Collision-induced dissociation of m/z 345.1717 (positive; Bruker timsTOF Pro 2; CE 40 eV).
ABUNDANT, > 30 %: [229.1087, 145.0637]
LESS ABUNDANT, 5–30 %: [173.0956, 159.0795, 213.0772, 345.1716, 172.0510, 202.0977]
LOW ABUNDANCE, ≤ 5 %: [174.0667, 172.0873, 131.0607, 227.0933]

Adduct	[M+H]+
Formula	C21H20N4O
Smiles	O=C(c1ccc(-n2cncn2)cc1)N(C1CC1)C1CCc2ccccc21
Name	N-cyclopropyl-N-(2,3-dihydro-1H-inden-1-yl)-4-(1H-1,2,4-triazol-1-yl)benzamide
